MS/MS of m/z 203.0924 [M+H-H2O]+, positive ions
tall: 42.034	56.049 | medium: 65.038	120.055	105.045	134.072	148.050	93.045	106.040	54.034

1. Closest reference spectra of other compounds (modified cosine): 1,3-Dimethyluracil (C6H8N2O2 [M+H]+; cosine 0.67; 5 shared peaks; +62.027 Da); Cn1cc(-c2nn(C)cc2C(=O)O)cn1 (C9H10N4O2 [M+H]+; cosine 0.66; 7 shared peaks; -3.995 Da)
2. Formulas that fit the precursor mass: C10H12N4O2 (-1.5 ppm), C5H13ClN8 (+2.4 ppm), C5H12F4N4O (+4.4 ppm), C9H16O6 (+4.5 ppm); 5 CHNOPSFCl formulas within 5 ppm
3. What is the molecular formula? C10H12N4O2
4. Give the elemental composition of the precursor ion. C10H11N4O+
5. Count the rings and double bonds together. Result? 7
6. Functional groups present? carboxylic acid, pyrazole
7. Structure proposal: CCn1cc(-c2nn(C)cc2C(=O)O)cn1
8. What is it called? 3-(1-ethyl-1H-pyrazol-4-yl)-1-methyl-1H-pyrazole-4-carboxylic acid
9. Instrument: Orbitrap ID-X
10. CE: NCE 60%
